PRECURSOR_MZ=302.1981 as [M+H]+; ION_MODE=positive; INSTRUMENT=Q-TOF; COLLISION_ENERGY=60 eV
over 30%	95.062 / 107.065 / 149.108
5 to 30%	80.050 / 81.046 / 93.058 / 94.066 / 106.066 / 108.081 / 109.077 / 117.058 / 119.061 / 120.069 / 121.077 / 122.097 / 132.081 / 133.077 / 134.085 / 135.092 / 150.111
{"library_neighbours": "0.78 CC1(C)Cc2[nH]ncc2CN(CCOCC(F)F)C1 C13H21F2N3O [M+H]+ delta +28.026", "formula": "C16H23N5O", "fragments": "149.108 C9H13N2+; 134.085 C8H10N2+; 133.077 C8H9N2+; 122.097 C8H12N+; 121.077 C7H9N2+; 117.058 C8H7N+; 95.062 C5H7N2+; 80.050 C5H6N+", "smiles": "CC(c1nc(C2CC2)no1)N1Cc2cn[nH]c2CC(C)(C)C1"}
